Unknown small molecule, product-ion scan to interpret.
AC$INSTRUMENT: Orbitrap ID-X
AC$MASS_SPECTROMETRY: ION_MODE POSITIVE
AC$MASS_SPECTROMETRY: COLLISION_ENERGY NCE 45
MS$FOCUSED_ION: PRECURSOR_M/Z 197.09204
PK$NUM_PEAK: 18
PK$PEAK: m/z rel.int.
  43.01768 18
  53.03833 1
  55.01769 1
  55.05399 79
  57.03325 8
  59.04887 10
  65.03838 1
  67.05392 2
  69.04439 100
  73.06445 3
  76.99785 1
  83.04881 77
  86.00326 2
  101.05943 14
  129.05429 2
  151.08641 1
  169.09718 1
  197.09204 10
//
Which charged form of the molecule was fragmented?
[M+H]+
Give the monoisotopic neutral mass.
196.0848
Interpreted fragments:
83.04881 C5H7O+; 69.04439 C3H5N2+; 55.05399 C4H7+
Can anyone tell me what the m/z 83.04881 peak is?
C5H7O+
Which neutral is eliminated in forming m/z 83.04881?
C4H6N2O2
Molecular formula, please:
C9H12N2O3
Predicted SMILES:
O=C(O)C1CCC(Cn2ccnc2)O1
